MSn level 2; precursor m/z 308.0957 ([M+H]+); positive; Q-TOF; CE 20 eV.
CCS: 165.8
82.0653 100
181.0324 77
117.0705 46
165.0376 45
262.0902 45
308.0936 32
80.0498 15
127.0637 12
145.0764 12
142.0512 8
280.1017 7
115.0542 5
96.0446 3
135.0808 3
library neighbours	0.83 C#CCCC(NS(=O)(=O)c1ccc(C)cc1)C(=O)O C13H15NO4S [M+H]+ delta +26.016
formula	C15H17NO4S
fragments	280.1017 C14H18NO3S+, 262.0902 C14H16NO2S+, 181.0324 C9H9O2S+, 165.0376 C9H9OS+, 127.0637 C6H9NO2+, 117.0705 C9H9+, 82.0653 C5H8N+, 80.0498 C5H6N+
rdbe	8
smiles	C#CCCC(NS(=O)(=O)c1ccc2c(c1)CCC2)C(=O)O
name	(2S)-2-(2,3-dihydro-1H-indene-5-sulfonamido)hex-5-ynoic acid
